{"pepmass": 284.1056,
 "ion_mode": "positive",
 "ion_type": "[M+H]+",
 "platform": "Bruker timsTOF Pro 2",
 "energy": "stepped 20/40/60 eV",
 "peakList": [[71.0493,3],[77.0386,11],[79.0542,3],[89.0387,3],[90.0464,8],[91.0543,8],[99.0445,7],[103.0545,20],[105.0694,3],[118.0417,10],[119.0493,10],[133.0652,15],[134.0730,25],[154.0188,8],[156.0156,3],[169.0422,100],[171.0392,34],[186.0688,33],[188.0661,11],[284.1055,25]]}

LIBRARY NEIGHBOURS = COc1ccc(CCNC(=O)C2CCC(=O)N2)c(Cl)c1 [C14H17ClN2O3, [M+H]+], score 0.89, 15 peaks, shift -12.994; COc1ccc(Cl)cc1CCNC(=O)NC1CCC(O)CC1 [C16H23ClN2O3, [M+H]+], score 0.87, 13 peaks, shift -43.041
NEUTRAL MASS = 283.0975
CANDIDATE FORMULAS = C10H19FNO5P (-0.6 ppm), C14H18ClNO3 (+2.8 ppm), C10H11F2N7O (-3.5 ppm); 31 CHNOPSFCl formulas within 10 ppm
FORMULA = C14H18ClNO3
FRAGMENTS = 186.0688 C9H13ClNO+; 169.0422 C9H10ClO+; 103.0545 C8H7+
DIAGNOSTIC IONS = 91.0543 = benzyl/tropylium, 77.0386 = phenyl
SMILES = COc1ccc(CCNC(=O)C2CCOC2)c(Cl)c1
